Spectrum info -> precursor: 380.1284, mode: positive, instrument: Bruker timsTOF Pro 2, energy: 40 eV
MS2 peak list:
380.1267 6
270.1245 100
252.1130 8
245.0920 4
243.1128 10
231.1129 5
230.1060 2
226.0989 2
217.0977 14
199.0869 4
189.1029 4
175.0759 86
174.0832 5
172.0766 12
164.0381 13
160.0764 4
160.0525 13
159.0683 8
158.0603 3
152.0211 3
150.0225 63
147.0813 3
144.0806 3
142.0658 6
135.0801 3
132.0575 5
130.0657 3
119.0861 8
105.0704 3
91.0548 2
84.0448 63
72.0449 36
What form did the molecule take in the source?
[M+H]+
Give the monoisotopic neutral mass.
379.1202
Best-matching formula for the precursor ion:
C17H22N3O5S+
Propose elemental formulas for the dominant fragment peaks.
270.1245 C15H16N3O2+; 150.0225 C4H8NO3S+; 84.0448 C4H6NO+
Assign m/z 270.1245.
C15H16N3O2+
Neutral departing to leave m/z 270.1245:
C2H6O3S
Elemental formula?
C17H21N3O5S
Total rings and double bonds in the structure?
9
Which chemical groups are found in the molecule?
methoxy, sulfonamide, benzene ring, morpholine
SMILES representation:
COc1ccc(C)cc1C=Cc1nnc(C2CN(S(C)(=O)=O)CCO2)o1
What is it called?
4-methanesulfonyl-2-{5-[2-(2-methoxy-5-methylphenyl)ethenyl]-1,3,4-oxadiazol-2-yl}morpholine
